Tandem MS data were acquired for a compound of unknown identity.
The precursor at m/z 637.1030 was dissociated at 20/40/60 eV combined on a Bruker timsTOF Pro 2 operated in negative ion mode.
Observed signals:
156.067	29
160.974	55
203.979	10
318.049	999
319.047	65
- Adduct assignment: [2M-H]-
- Predicted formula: C12H17NO5S2
- Enter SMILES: CCCC(CNC(=O)c1ccc(S(C)(=O)=O)s1)C(=O)O
- What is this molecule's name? 2-{[(5-methanesulfonylthiophen-2-yl)formamido]methyl}pentanoic acid
